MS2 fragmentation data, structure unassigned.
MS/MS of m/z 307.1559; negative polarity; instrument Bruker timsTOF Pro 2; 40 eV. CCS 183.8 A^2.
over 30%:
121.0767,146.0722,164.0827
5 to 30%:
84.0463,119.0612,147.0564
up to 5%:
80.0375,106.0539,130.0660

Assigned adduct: [M-H]-. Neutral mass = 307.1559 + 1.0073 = 308.1632 Da.
Mass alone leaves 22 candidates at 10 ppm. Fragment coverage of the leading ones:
C8H18F2N10O -0.4 ppm, 63%
C18H20N4O -1.7 ppm, 89%
C10H22ClFN8 -2.7 ppm, 63%
C15H21FN4O2 -5.4 ppm, 89%
Coverage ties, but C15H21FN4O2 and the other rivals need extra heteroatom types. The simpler C18H20N4O is right (-1.7 ppm; RDBE 11).
So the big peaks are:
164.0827 C8H10N3O-, loss of C10H9N
147.0564 C8H7N2O-, loss of C10H12N2
146.0722 C8H8N3-, loss of C10H11NO
121.0767 C7H9N2-, loss of C11H10N2O
119.0612 C7H7N2-, loss of C11H12N2O
84.0463 C4H6NO-, loss of C14H13N3
80.0375 C4H4N2-, loss of C14H15N2O
Fragments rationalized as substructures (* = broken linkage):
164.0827 *NC(=O)C1CCn2cncc2C1
147.0564 *C(=O)C1CCn2cncc2C1
121.0767 *C1CCn2cncc2C1
119.0612 *C1CCn2cncc2C1
Conclusion: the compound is Cc1cc2cc(CNC(=O)C3CCn4cncc4C3)ccc2[nH]1, formula C18H20N4O.
Positional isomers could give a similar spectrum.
